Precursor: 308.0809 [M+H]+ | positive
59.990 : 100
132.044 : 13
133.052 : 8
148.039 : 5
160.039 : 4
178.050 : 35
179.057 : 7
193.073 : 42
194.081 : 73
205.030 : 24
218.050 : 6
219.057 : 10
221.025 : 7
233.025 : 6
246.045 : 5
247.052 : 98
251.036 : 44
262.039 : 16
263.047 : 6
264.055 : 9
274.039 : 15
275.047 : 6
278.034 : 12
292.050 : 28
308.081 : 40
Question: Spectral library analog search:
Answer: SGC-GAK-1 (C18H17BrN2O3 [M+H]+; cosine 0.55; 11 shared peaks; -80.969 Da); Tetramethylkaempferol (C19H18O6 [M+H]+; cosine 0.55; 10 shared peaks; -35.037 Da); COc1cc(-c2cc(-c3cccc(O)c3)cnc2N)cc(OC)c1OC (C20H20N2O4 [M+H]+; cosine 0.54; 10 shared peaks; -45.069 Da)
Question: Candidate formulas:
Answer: C12H13N5O3S (-0.9 ppm), C10H15FN3O5P (+0.9 ppm), C20H9N3O (-3.1 ppm); 31 CHNOPSFCl formulas within 5 ppm
Question: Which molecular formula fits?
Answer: C12H13N5O3S
Question: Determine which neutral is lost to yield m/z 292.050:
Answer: CH4
Question: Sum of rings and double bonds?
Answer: 9
Question: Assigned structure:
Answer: COc1cc(-c2nnc3sc(N)nn23)cc(OC)c1OC
Question: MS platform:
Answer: Orbitrap ID-X
Question: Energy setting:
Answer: 45% (normalized)
